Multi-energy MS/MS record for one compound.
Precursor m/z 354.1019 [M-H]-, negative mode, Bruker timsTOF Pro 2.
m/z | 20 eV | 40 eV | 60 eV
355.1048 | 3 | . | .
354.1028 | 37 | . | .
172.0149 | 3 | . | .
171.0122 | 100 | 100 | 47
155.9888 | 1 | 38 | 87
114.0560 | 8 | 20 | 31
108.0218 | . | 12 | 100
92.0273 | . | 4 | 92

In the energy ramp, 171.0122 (C7H7O3S-) starts as the base peak and 108.0218 (C6H4O2-) ends as it.
1. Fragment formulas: 171.0122 C7H7O3S-, 155.9888 C6H4O3S-, 114.0560 C5H8NO2-, 108.0218 C6H4O2-, 92.0273 C6H4O-
2. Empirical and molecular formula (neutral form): C16H21NO6S
3. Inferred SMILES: CS(=O)(=O)c1ccc(OCCCC(=O)N2CCCC2C(=O)O)cc1
